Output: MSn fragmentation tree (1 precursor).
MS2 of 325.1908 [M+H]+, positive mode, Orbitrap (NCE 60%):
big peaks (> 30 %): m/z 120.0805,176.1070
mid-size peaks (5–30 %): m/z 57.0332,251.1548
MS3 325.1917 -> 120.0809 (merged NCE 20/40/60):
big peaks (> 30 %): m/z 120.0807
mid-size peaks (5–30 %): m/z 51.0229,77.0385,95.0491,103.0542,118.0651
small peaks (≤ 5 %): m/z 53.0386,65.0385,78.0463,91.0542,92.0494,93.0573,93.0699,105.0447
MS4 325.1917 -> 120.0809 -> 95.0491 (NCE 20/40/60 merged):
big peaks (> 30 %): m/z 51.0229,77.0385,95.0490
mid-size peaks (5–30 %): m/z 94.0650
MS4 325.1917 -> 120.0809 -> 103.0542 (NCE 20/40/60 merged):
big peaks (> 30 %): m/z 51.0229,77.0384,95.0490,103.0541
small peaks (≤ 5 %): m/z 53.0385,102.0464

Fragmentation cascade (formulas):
C20H25N2O2+ -(C12H15NO2)-> C8H10N+ -(H3N)-> C8H7+
formula	C20H24N2O2
smiles	CCC(=O)N(CCN(C(=O)CC)c1ccccc1)c1ccccc1
name	N-phenyl-N-[2-(propionylanilino)ethyl]propanamide
